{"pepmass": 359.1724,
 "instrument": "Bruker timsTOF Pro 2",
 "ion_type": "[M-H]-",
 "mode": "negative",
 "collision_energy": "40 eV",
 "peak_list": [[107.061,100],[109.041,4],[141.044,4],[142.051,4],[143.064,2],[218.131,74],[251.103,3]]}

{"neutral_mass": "360.1798", "precursor_ion": "C18H23N4O4-", "formula": "C18H24N4O4", "name": "N-(4-methylpyridin-2-yl)-1-[2-(3-oxomorpholin-4-yl)acetyl]piperidine-4-carboxamide", "smiles": "Cc1ccnc(NC(=O)C2CCN(C(=O)CN3CCOCC3=O)CC2)c1"}
